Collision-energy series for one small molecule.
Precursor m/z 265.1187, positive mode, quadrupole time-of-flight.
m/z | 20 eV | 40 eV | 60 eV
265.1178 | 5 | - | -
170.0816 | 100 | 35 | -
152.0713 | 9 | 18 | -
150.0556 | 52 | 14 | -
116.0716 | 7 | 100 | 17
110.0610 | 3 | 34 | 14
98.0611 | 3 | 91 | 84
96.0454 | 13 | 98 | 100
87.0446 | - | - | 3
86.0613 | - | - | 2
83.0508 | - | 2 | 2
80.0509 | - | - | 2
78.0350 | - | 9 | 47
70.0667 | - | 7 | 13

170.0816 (C8H12NO3+) is most intense at low collision energy but is overtaken by 96.0454 (C5H6NO+) at high collision energy.
1. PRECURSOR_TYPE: [M+H]+
2. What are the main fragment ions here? 170.0816 C8H12NO3+, 152.0713 C8H10NO2+, 150.0556 C8H8NO2+, 116.0716 C5H10NO2+, 110.0610 C6H8NO+, 98.0611 C5H8NO+, 96.0454 C5H6NO+, 78.0350 C5H4N+
3. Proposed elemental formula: C13H16N2O4
4. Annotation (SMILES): O=C(O)C1CCN(C(=O)CCn2ccccc2=O)C1
